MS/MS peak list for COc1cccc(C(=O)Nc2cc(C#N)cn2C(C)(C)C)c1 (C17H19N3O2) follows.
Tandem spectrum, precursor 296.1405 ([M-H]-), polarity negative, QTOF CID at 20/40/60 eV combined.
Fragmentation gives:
77.0149(42); 92.0272(21); 105.0332(79); 132.0203(689); 224.0467(361); 239.0711(43); 240.0783(1000); 296.1411(642).
